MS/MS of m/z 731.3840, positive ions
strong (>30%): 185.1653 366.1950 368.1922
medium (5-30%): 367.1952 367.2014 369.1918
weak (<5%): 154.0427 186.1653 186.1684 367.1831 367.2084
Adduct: [2M+H]+
Formula: C19H28ClN3O2
Fragments: 366.1950 C19H29ClN3O2+, 185.1653 C10H21N2O+, 154.0427 C8H9ClN+
Name: 1-{2-[(2-chloro-5-methylphenyl)amino]acetyl}-N-methyl-N-(propan-2-yl)piperidine-4-carboxamide
Smiles: Cc1ccc(Cl)c(NCC(=O)N2CCC(C(=O)N(C)C(C)C)CC2)c1
Instrument: Bruker timsTOF Pro 2
Collision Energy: 40 eV
Ccs: 271.1
